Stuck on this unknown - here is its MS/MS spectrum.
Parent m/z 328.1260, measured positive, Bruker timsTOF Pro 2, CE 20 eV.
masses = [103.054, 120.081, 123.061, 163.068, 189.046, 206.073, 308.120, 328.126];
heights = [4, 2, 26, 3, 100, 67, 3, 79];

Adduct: [M+H]+
Formula: C18H15F2N3O
Smiles: O=C(NC(CF)c1ccccc1)c1c[nH]nc1-c1ccccc1F
